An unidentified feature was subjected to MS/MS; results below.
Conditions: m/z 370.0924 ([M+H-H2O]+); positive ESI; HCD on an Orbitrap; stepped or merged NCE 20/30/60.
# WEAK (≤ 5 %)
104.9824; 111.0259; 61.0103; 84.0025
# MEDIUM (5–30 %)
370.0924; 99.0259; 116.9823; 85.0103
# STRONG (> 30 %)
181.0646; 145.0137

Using [M+H-H2O]+, the arithmetic 370.0924 + 17.0033 gives 387.0957 Da for M.
5 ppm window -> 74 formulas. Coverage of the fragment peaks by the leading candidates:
C10H19F2N7O3S2 -0.5 ppm, 100%
C15H22ClN5OS2 +0.7 ppm, 100%
C20H21NO3S2 -1.5 ppm, 100%
Tied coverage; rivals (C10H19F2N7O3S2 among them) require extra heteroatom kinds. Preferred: C20H21NO3S2, -1.5 ppm, RDBE 11.
Top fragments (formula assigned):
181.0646 C13H9O+, loss of C7H11NOS2
145.0137 C6H9S2+, loss of C14H11NO2
116.9823 C4H5S2+, loss of C16H15NO2
111.0259 C6H7S+, loss of C14H13NO2S
104.9824 C3H5S2+, loss of C17H15NO2
99.0259 C5H7S+, loss of C15H13NO2S
85.0103 C4H5S+, loss of C16H15NO2S
61.0103 C2H5S+, loss of C18H15NO2S
Here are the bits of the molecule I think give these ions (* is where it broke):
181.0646 *C1c2ccccc2Oc2ccccc21
145.0137 *CC1(*)CSCCSC1
116.9823 *CSCCSC*
ID: O=C(NCC1(O)CSCCSC1)C1c2ccccc2Oc2ccccc21  FORMULA: C20H21NO3S2
